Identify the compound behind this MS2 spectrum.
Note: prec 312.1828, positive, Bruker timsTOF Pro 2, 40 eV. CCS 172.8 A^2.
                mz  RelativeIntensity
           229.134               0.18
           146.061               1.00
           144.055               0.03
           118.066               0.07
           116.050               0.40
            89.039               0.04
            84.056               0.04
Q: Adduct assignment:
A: [M+H]+
Q: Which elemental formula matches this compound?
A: C17H21N5O
Q: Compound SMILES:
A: COc1ccc(C#N)cc1CN1CCCCC1c1n[nH]c(C)n1
